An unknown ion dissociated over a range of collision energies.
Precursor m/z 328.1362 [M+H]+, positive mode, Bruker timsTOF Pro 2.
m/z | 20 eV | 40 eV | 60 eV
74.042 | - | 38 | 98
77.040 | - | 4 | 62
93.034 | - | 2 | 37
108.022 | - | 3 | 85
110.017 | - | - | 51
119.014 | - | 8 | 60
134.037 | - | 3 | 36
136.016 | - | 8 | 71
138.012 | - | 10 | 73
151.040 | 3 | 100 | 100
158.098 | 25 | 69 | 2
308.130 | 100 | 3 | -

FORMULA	C16H19F2NO4
SMILES	COc1cccc(C(=O)N2CCOC3(CCC3)C2)c1OC(F)F
